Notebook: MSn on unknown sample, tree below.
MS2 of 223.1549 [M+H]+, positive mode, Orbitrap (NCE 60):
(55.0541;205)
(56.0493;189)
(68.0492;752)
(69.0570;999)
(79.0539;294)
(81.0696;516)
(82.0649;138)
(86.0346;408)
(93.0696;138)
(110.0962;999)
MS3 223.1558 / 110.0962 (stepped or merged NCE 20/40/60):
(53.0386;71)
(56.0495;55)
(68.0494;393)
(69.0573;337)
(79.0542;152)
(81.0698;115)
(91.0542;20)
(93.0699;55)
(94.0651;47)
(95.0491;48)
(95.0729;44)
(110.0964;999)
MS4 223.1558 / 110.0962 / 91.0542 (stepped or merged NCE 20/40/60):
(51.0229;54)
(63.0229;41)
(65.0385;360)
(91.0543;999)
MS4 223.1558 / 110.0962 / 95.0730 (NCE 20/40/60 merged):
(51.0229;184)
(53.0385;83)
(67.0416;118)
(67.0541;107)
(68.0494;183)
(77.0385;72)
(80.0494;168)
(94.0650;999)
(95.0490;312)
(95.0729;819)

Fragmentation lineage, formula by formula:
C11H19N4O+, minus C4H7N3O gives C7H12N+, minus H5N gives C7H7+
C11H19N4O+, minus C4H7N3O gives C7H12N+, minus CH3 gives C6H9N+
- Which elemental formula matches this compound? C11H18N4O
- Write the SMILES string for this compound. CCn1c(C2NCCC2C2CC2)n[nH]c1=O
